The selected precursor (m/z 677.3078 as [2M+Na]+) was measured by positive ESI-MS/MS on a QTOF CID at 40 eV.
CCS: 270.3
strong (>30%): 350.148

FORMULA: C18H21N3O3
FRAGMENTS: 350.148 C18H21N3NaO3+
RDBE: 10
